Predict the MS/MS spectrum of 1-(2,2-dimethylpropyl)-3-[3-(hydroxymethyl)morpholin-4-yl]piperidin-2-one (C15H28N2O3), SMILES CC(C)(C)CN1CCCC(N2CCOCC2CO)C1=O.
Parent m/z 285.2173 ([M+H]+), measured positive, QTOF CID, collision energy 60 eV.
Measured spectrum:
68.050 135 C4H6N+
70.066 999 C4H8N+
77.039 129 C6H5+
80.050 435 C5H6N+
81.058 199 C5H7N+
82.066 298 C5H8N+
86.061 131 C4H8NO+
94.065 442 C6H8N+
96.081 452 C6H10N+
98.061 224 C5H8NO+
100.076 143 C5H10NO+
108.081 256 C7H10N+
109.089 128 C7H11N+
112.076 436 C6H10NO+
114.091 119 C6H12NO+
124.076 630 C7H10NO+
128.070 110 C6H10NO2+
139.100 122 C8H13NO+
140.144 358 C9H18N+
170.118 517 C9H16NO2+
Ion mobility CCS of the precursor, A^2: 168.6
